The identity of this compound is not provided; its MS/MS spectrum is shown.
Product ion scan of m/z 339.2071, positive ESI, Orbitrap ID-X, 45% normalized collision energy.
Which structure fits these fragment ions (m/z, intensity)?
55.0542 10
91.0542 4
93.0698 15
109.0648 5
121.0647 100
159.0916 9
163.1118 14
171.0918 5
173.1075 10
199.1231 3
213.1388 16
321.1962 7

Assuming [M+H]+, subtracting the adduct gives 339.2071 - 1.0073 = 338.1998 Da for the neutral.
Formula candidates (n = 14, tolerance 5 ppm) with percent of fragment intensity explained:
C21H26N2O2 +1.2 ppm, 100%
C18H27FN2O3 -2.2 ppm, 84%
C19H31O3P -3.7 ppm, 75%
C20H31ClO2 -4.2 ppm, 75%
Fragment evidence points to C21H26N2O2; deviation +1.2 ppm, 10 rings plus double bonds.
Reading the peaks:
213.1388 C14H17N2+, loss of C7H10O2
173.1075 C11H13N2+, loss of C10H14O2
163.1118 C11H15O+, loss of C10H12N2O
159.0916 C10H11N2+, loss of C11H16O2
121.0647 C8H9O+, loss of C13H18N2O
93.0698 C7H9+, loss of C14H18N2O2
55.0542 C4H7+, loss of C17H20N2O2
We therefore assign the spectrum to CCC(O)c1nc2ccccc2n1CCCCOc1ccc(C)cc1, a compound of formula C21H26N2O2.
Record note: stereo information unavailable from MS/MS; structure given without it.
